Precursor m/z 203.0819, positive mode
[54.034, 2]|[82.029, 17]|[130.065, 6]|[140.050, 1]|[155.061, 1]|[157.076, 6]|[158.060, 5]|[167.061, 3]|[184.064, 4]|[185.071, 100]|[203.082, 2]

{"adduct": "[M+H]+", "neutral_mass": "202.0742", "candidate_formulas": "C11H10N2O2 (+2.0 ppm), C6H13F3N2S (-2.6 ppm), C8H11FN2O3 (-3.7 ppm)", "formula": "C11H10N2O2", "fragments": "185.071 C11H9N2O+; 184.064 C11H8N2O+; 158.060 C10H8NO+; 157.076 C10H9N2+", "class": "Benzodiazines", "np_class": "Alkaloids / Anthranilic acid alkaloids / Quinazoline alkaloids", "groups": "alcohol, benzene ring, pyrimidine", "smiles": "O=c1c2ccccc2nc2n1CCC2O", "name": "Vasicinone", "reported_from": "Justicia adhatoda, Peganum harmala and others", "instrument": "Orbitrap ID-X", "collision_energy": "45% (normalized)"}
